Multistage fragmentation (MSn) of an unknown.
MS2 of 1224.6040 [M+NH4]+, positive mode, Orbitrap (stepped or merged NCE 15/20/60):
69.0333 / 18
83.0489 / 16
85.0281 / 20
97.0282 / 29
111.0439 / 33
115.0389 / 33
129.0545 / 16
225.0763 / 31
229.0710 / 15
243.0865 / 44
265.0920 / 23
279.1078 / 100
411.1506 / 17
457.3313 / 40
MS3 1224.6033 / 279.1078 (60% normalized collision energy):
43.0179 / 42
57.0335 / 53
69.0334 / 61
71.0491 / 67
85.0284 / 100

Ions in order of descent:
C57H94NO27+, minus C46H75NO19 gives C11H19O8+
1. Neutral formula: C57H90O27
2. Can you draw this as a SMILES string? CC1OC(OC2C(OC(=O)C34CCC(C)(C)CC3C3=CCC5C6(C)CC(O)C(OC7OC(CO)C(O)C(O)C7OC7OCC(O)C(O)C7O)C(C)(C(=O)O)C6CCC5(C)C3(C)CC4)OCC(O)C2O)C(O)C(O)C1OC1OCC(O)C(O)C1O
